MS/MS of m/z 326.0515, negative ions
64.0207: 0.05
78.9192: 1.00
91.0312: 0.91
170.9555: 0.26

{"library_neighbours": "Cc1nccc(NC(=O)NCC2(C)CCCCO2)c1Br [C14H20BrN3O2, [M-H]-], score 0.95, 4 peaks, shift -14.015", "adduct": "[M-H]-", "neutral_mass": "327.0582", "formula": "C13H18BrN3O2", "precursor_ion": "C13H17BrN3O2-", "name": "1-(3-bromopyridin-4-yl)-3-[(1-hydroxycyclohexyl)methyl]urea", "smiles": "O=C(NCC1(O)CCCCC1)Nc1ccncc1Br", "instrument": "Bruker timsTOF Pro 2", "collision_energy": "60 eV", "ccs": "169.6"}
